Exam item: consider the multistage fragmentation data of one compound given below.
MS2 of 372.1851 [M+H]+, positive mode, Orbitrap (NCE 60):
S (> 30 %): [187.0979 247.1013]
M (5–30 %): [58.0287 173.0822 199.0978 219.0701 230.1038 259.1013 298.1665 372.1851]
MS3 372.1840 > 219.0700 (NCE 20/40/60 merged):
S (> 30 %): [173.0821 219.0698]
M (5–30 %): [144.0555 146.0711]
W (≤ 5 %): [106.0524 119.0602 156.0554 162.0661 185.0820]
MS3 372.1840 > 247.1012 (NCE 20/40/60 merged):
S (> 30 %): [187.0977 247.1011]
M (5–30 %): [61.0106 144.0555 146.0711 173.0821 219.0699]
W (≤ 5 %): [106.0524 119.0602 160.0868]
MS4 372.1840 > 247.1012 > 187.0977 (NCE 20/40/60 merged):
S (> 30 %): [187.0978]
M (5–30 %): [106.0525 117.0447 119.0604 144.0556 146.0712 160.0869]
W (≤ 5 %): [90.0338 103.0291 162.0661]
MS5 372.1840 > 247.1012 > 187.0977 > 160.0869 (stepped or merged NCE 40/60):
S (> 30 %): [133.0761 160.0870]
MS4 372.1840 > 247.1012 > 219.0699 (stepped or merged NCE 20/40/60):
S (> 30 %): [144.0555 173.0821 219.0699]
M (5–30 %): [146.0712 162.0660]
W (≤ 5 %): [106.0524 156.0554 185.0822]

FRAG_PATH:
C19H26N5OS+ -(C9H15NO)-> C10H11N4S+
C19H26N5OS+ -(C7H11NO)-> C12H15N4S+ -(C2H4S)-> C10H11N4+ -(CHN)-> C9H10N3+
C19H26N5OS+ -(C7H11NO)-> C12H15N4S+ -(C2H4)-> C10H11N4S+
1. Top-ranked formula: C19H25N5OS
2. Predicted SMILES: O=C(Cn1ccnc1-c1ccnc(N2CCSCC2)c1)NC1CCCC1
